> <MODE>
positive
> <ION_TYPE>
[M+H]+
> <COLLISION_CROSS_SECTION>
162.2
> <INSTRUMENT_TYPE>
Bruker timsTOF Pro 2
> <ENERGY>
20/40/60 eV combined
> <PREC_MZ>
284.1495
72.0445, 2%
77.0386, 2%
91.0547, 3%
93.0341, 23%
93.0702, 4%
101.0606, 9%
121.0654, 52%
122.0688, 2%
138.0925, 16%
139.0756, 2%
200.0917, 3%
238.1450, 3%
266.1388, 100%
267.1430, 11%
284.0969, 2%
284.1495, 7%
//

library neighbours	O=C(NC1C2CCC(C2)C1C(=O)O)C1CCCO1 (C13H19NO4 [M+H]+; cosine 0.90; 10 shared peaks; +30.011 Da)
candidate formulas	C14H21NO5 (+0.9 ppm), C15H17N5O (-3.8 ppm), C13H22N3O2P (-9.7 ppm), C18H21NS (+9.7 ppm); 15 CHNOPSFCl formulas within 10 ppm
formula	C14H21NO5
precursor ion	C14H22NO5+
neutral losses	H2O (water) to 266.1388
smiles	CC1OCCOC1C(=O)NC1C2CCC(C2)C1C(=O)O
